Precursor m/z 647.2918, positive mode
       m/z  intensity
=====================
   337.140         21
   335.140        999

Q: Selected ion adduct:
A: [2M+Na]+
Q: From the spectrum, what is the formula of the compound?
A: C15H24N2O3S
Q: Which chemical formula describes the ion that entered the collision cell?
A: C30H48N4NaO6S2+
Q: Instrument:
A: Bruker timsTOF Pro 2
Q: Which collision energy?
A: 40 eV
Q: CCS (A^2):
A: 261.2
